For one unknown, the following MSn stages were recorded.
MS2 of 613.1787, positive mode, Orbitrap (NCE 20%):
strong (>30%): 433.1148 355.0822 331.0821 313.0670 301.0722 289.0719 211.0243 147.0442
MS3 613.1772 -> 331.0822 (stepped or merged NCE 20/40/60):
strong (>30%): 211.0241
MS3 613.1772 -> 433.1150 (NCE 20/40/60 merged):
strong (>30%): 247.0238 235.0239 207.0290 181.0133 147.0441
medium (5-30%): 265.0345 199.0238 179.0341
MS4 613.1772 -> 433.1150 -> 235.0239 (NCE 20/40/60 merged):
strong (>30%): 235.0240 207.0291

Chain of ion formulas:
C27H33O16+ -(C10H18O9)-> C17H15O7+
C27H33O16+ -(C6H12O6)-> C21H21O10+ -(C10H14O4)-> C11H7O6+
Which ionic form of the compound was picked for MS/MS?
[M+H]+
Suggest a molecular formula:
C27H32O16
Compound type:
Carbohydrates and carbohydrate conjugates
Deduced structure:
O=C1C(=C(O)C=Cc2ccc(O)cc2)C(O)=C(C2OC(CO)C(O)C(O)C2O)C(=O)C1(O)C1OC(CO)C(O)C(O)C1O
Chemical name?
Hydroxysafflor Yellow A
Genus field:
Carthamus
